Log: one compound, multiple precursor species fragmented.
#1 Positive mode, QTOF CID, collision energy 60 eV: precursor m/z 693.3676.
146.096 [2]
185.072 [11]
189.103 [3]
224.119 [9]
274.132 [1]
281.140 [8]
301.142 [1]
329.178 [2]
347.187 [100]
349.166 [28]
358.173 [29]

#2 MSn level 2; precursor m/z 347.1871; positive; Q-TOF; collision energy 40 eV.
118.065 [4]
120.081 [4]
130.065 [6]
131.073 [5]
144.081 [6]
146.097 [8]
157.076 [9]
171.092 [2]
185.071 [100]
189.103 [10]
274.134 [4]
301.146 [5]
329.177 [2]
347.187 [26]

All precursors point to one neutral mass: 346.1802 from 693.3676 as [2M+H]+, 346.1798 from 347.1871 as [M+H]+.
Question: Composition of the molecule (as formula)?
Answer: C21H22N4O
Question: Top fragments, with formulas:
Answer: from the [2M+H]+ precursor, 347.187 C21H23N4O+, 224.119 C14H14N3+, 189.103 C11H13N2O+, 185.072 C11H9N2O+
Question: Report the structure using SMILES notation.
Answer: Cc1ccncc1C1CCN(C(=O)c2ccc(-n3cccn3)c(C)c2)C1
